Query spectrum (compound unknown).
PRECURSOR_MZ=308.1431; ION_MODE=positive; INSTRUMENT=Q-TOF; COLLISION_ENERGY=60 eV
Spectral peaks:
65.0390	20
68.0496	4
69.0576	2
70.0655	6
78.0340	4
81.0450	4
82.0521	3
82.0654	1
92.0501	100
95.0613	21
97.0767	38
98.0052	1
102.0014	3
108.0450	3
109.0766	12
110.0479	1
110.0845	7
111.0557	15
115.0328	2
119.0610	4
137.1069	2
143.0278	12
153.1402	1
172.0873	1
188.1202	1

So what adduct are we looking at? [M+H]+. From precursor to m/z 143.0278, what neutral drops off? C10H15NO. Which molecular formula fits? C15H21N3O2S. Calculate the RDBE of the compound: 7. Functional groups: pyridine; imidazole. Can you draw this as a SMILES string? Cc1nc(S(=O)(=O)Cc2ccccn2)n(CC(C)C)c1C.
